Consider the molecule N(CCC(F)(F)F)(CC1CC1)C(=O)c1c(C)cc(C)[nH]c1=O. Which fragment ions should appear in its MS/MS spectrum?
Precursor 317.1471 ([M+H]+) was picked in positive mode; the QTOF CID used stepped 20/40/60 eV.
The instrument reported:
93.058=2 C6H7N+
94.066=15 C6H8N+
149.072=4
150.056=100 C8H8NO2+
245.090=8 C11H12F3N2O+
263.101=4 C11H14F3N2O2+
317.147=3 C15H20F3N2O2+
Ion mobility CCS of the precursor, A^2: 165.1
